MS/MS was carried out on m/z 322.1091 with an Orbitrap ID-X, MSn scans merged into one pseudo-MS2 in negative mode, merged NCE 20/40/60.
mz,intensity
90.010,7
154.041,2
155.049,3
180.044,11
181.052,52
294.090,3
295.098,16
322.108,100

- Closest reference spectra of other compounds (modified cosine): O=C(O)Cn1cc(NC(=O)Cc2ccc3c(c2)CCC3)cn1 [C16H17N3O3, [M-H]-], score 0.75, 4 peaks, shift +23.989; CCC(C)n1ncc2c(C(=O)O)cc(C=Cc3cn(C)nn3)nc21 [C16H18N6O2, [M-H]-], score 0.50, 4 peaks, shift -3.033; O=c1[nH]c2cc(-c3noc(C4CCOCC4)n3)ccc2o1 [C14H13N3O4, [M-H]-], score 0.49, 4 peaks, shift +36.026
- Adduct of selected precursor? [M-H]-
- Possible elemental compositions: C10H19FN5O4P (+1.6 ppm), C9H21ClF3N5S (+1.7 ppm), C19H17NO4 (+1.9 ppm), C20H13N5 (-2.2 ppm), C8H20ClF2N5O4 (-2.5 ppm); 22 CHNOPSFCl formulas within 5 ppm
- Top-ranked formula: C20H13N5
- Top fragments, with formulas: 295.098 C19H11N4-
- Identity: iFSP1
- Inferred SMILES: Cc1ccc(-c2c(C#N)c(N)n3c(nc4ccccc43)c2C#N)cc1
